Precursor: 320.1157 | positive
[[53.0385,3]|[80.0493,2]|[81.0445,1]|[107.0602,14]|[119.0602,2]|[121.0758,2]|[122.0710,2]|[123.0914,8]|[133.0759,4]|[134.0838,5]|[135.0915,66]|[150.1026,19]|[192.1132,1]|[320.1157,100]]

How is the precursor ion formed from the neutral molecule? [M+H]+. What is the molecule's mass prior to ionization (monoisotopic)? 319.1088. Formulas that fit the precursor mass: C11H23F2NO3S2 (-1.0 ppm), C16H18ClN3O2 (-1.0 ppm), C11H19Cl2N7 (+1.6 ppm), C10H19F2NO8 (+1.7 ppm), C11H15F2N5O4 (-2.5 ppm); 23 CHNOPSFCl formulas within 5 ppm. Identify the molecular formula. C16H18ClN3O2. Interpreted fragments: 150.1026 C8H12N3+, 135.0915 C8H11N2+, 107.0602 C6H7N2+. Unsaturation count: 9. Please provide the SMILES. O=C(COc1ccc(Cl)cc1)NCc1cnn2c1CCCC2. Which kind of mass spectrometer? Orbitrap ID-X, MSn scans merged into one pseudo-MS2. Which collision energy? NCE 15/20/40/45/60 merged.
